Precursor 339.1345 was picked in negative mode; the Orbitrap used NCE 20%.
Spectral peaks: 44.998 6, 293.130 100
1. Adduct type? [M+HCOO]-
2. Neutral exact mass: 294.1368
3. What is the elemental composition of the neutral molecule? C18H18N2O2
4. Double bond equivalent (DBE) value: 11
5. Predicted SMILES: CC1(C)C(=O)Nc2cc(C(=O)NCc3ccccc3)ccc21
